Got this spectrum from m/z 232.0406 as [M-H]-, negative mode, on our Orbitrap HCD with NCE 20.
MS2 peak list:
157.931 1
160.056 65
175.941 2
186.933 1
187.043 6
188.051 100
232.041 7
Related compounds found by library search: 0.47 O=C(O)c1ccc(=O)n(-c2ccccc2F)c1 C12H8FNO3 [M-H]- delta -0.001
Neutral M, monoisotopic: 233.0488
Anyone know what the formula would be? C12H8FNO3
Main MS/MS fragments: 188.051 C11H7FNO-; 187.043 C11H6FNO-; 160.056 C10H7FN-
List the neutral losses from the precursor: CO2 (carbon dioxide) to 188.051
Count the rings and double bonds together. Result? 9
Give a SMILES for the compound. O=C(O)c1ccc(=O)n(-c2ccc(F)cc2)c1
